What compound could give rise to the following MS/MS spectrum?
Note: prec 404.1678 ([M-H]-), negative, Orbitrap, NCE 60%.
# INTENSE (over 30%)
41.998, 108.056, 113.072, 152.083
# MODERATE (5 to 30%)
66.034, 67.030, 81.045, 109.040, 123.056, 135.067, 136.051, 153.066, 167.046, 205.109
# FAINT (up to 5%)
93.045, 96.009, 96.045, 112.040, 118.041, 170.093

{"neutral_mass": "405.1761", "fragments": "113.072 C5H9N2O-; 108.056 C5H6N3-; 41.998 CNO-", "diagnostic_ions": "41.998 = cyanate", "formula": "C17H23N7O5", "class": "Organic acids and derivatives > Carboxylic acids and derivatives > Amino acids, peptides, and analogues", "groups": "amide, imide, urea, pyrrolidine, imidazole", "smiles": "CN1C(=O)CC(C(=O)NC(Cc2cnc[nH]2)C(=O)N2CCCC2C(N)=O)NC1=O", "name": "Taltirelin"}
